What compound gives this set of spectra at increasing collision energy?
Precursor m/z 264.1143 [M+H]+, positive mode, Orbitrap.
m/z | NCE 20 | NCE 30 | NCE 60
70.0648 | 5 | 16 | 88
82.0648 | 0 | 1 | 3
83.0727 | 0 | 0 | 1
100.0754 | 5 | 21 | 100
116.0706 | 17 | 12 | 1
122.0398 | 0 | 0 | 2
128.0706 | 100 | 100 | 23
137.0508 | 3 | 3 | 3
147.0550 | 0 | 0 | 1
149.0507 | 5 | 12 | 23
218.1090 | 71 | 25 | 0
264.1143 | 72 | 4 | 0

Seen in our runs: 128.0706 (C6H10NO2+) tops the low-energy scan, 100.0754 (C5H10NO+) tops the high-energy scan.
- Top-ranked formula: C13H14FN3O2
- Candidate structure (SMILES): O=C(O)C1CCCN1Cc1nc2c(F)cccc2[nH]1
- Identity: (2R)-1-[(4-fluoro-1H-1,3-benzodiazol-2-yl)methyl]pyrrolidine-2-carboxylic acid
